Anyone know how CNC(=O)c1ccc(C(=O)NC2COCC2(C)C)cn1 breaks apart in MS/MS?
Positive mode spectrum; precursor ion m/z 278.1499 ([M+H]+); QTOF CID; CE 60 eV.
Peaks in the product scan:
mass_to_charge = np.array([162.0664, 142.0867, 132.0685, 121.0400, 118.0528, 117.0448, 107.0612, 97.0656, 92.0501, 91.0417, 83.0498, 81.0704, 80.0507, 79.0549, 78.0345, 77.0396])
relInt = np.array([17, 18, 25, 23, 100, 32, 17, 52, 15, 29, 66, 59, 18, 53, 49, 24])
ann = ["C8H8N3O+", "C7H12NO2+", "C8H8N2+", "C6H5N2O+", "C7H6N2+", "C7H5N2+", "C6H7N2+", "C6H9O+", "C6H6N+", "C6H5N+", "C5H7O+", "C6H9+", "C5H6N+", "C6H7+", "C5H4N+", ""]
Collision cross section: 173.3
